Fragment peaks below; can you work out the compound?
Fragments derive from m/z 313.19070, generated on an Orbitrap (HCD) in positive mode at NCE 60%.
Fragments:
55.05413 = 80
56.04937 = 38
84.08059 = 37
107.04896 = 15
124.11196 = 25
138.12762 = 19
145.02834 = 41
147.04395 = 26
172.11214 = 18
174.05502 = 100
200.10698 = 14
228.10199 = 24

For [M+H]+ the neutral molecule weighs 313.19070 - 1.0073 = 312.1834.
We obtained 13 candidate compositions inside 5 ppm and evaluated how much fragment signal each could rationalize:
C9H22F2N8O2 +0.1 ppm, 59%
C19H24N2O2 -1.1 ppm, 100%
C10H26FN6O2P -1.5 ppm, 81%
C11H26ClFN6O -2.1 ppm, 76%
Looks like C19H24N2O2 is the answer: fragments fit, -1.1 ppm, RDBE 9.
Key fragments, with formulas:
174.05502 C10H8NO2+, loss of C9H17N
147.04395 C9H7O2+, loss of C10H18N2
145.02834 C9H5O2+, loss of C10H20N2
124.11196 C8H14N+, loss of C11H11NO2
84.08059 C5H10N+, loss of C14H15NO2; tetrahydropyridinium (piperidine type)
56.04937 C3H6N+, loss of C16H19NO2
55.05413 C4H7+, loss of C15H18N2O2
Matched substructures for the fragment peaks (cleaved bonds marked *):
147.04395 *c1cc(=O)oc2ccccc12
145.02834 *c1cc(=O)oc2ccccc12
84.08059 *N1CCCCC1
Annotated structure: 4-(1',4-bipiperidin-1-yl)-2H-chromen-2-one (C19H24N2O2), O=c1cc(N2CCC(N3CCCCC3)CC2)c2ccccc2o1
